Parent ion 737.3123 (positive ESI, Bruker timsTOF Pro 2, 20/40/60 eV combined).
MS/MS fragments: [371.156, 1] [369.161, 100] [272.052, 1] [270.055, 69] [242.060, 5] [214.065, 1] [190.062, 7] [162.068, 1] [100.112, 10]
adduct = [2M+H]+
formula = C16H24N4O4S
fragments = 242.060 C9H12N3O3S+, 190.062 C9H8N3O2+, 100.112 C6H14N+
smiles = C=C(C)CN(CC)C(=O)Cn1cnc2c(c1=O)CCN(S(C)(=O)=O)C2
